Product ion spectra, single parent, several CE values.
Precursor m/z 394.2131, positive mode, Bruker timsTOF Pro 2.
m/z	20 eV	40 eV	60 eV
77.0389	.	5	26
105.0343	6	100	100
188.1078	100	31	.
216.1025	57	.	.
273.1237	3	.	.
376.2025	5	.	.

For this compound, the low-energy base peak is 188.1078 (C12H14NO+) and the high-energy base peak is 105.0343 (C7H5O+).
Question: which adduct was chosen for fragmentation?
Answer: [M+H]+
Question: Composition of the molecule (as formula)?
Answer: C23H27N3O3
Question: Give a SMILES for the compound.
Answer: c1cccc(CCNC(=O)CNC(=O)C2(C)CCCN2C(=O)c2ccccc2)c1
